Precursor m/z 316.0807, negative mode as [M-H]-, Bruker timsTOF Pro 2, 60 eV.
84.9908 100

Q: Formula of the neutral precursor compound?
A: C14H14F3NO4
Q: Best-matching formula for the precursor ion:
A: C14H13F3NO4-
Q: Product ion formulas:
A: 84.9908 CF3O-
Q: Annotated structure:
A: CN(Cc1cccc(OC(F)(F)F)c1)C(=O)C1CC1C(=O)O
